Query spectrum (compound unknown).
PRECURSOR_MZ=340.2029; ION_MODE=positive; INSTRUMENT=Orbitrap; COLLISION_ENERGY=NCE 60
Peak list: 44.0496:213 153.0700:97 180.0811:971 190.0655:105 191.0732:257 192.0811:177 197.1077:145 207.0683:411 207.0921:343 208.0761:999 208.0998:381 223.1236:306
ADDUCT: [M+H]+
FORMULA: C20H25N3O2
NAME: methylergonovine
SMILES: CCC(CO)NC(=O)C1C=C2c3cccc4[nH]cc(c34)CC2N(C)C1
